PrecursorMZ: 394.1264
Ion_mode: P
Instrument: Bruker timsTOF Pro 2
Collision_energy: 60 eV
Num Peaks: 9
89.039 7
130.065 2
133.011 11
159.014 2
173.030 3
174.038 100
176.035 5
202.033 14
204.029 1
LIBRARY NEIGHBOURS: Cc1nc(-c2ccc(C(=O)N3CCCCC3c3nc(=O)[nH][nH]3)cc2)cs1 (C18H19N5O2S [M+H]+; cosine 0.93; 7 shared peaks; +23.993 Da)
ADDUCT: [M+H]+
FORMULA: C18H23N3O3S2
FRAGMENTS: 202.033 C11H8NOS+, 174.038 C10H8NS+, 89.039 C7H5+
GROUPS: amide, sulfonamide, benzene ring, piperidine, thiazole
SMILES: Cc1nc(-c2cccc(C(=O)N3CCC(CNS(C)(=O)=O)CC3)c2)cs1
NAME: N-({1-[3-(2-methyl-1,3-thiazol-4-yl)benzoyl]piperidin-4-yl}methyl)methanesulfonamide
